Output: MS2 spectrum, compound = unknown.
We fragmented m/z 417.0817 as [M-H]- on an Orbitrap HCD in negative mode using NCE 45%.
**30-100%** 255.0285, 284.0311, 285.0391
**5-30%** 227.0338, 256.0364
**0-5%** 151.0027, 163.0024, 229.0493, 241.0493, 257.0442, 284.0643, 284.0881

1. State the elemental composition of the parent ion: C20H17O10-
2. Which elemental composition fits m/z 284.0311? C15H8O6-
3. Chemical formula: C20H18O10
4. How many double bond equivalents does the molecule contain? 12
5. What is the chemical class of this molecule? Phenylpropanoids and polyketides > Flavonoids > Flavonoid glycosides
6. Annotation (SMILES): O=c1c(OC2OC(CO)C(O)C2O)c(-c2ccc(O)cc2)oc2cc(O)cc(O)c12
7. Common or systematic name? Juglanin
